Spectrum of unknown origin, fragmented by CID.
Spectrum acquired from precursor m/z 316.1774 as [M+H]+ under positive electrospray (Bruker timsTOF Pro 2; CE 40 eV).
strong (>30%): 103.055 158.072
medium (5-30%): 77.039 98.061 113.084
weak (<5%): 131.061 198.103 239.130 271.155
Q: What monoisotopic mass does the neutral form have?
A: 315.1695
Q: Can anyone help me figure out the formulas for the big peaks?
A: 158.072 C9H8N3+, 98.061 C5H8NO+, 77.039 C6H5+
Q: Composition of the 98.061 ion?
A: C5H8NO+
Q: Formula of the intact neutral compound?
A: C16H21N5O2
Q: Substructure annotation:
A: amide, methoxy, tertiary amine, benzene ring, pyrrolidine
Q: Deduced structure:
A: COCC1(C(N)=O)CCCN1Cc1cnn(-c2ccccc2)n1
